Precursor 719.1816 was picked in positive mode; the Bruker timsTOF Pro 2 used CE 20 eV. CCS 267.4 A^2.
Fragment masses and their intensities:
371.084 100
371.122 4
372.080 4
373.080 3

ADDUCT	[2M+Na]+
FORMULA	C14H18F2N2O4S
